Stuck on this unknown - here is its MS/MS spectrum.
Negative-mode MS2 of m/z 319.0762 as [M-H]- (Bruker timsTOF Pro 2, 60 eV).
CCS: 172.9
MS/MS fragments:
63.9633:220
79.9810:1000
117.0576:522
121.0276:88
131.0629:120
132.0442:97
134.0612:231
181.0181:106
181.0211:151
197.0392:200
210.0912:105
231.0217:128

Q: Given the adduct [M-H]-, what is the neutral mass? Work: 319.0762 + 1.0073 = 320.0835 Da.
77 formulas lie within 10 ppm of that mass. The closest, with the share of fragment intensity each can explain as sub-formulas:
C7H18ClFN6O3S +0.3 ppm, 92%
C15H16N2O4S +1.2 ppm, 100%
C12H17FN2O5S -2.3 ppm, 91%
C10H17ClN6O2S +3.9 ppm, 100%
C9H17N6O3PS +4.5 ppm, 100%
Tied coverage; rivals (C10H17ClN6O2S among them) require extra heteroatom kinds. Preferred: C15H16N2O4S, +1.2 ppm, RDBE 9.
Annotated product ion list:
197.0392 C8H9N2O2S-, loss of C7H6O2
181.0211 C8H7NO2S-, loss of C7H8NO2
134.0612 C8H8NO-, loss of C7H7NO3S
79.9810 H2NO2S-, loss of C15H13NO2
63.9633 O2S-, loss of C15H15N2O2
Matched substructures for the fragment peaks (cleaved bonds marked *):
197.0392 *N1CCc2ccc(S(N)(=O)=O)cc21
181.0211 *N1CCc2ccc(S(*)(=O)=O)cc21
79.9810 *S(N)(=O)=O
Output: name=1-(5-ethylfuran-2-carbonyl)-2,3-dihydro-1H-indole-6-sulfonamide; formula=C15H16N2O4S; smiles=CCc1ccc(C(=O)N2CCc3ccc(S(N)(=O)=O)cc32)o1
